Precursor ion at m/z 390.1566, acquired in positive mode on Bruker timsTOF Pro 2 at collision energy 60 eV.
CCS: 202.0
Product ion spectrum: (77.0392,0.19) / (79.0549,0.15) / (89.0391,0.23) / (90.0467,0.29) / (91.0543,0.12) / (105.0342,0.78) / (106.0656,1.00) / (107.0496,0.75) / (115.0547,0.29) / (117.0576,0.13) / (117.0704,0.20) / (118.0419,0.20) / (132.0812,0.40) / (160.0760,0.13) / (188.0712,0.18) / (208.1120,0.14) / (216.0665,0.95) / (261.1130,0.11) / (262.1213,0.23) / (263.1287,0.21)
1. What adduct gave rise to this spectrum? [M+H]+
2. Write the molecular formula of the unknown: C21H19N5O3
3. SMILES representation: Cc1nc(-c2cccc(NC(=O)c3ccc(CN4C(=O)CCC4=O)cc3)c2)n[nH]1
4. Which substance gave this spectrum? 4-[(2,5-dioxopyrrolidin-1-yl)methyl]-N-[3-(5-methyl-1H-1,2,4-triazol-3-yl)phenyl]benzamide
